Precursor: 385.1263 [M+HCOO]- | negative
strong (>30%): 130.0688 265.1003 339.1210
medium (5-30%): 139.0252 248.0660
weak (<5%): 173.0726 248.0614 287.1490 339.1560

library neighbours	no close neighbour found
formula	C16H24N2O2S2
fragments	339.1210 C16H23N2O2S2-, 265.1003 C13H17N2O2S-, 248.0660 C9H16N2O2S2-, 248.0614 C12H12N2O2S-, 130.0688 C6H12NS-
smiles	CC1CN(C(=O)NCCS(=O)Cc2ccccc2)CC(C)S1
instrument	Bruker timsTOF Pro 2
collision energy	20 eV
ccs	190.6
